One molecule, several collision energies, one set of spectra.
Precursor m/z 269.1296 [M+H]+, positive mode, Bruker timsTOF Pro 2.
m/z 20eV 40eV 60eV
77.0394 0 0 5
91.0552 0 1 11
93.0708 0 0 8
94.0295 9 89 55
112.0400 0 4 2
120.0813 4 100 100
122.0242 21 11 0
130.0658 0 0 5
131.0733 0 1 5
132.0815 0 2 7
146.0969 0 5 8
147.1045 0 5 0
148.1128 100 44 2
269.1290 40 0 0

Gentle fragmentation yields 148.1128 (C10H14N+) as the main ion, while stronger fragmentation makes 120.0813 (C8H10N+) the main ion.
fragments	148.1128 C10H14N+, 122.0242 C6H4NO2+, 120.0813 C8H10N+, 94.0295 C5H4NO+, 91.0552 C7H7+
formula	C16H16N2O2
smiles	Cc1ccc2c(c1)N(C(=O)c1ncccc1O)CCC2
